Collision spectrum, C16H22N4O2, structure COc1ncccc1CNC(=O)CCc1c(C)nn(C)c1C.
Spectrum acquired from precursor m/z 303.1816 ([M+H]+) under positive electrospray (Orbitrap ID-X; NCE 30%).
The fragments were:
94.065 (6), 108.044 (3), 110.060 (18), 121.088 (2), 122.059 (100), 123.091 (63), 139.086 (7), 165.102 (19), 178.086 (4), 303.182 (28)
